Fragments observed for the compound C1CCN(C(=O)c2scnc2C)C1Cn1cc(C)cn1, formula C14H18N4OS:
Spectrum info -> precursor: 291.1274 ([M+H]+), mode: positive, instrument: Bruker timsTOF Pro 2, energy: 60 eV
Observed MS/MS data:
209.075   2
139.033   4
126.002   100
112.022   5
98.007   46
70.995   27
Collision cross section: 166.8
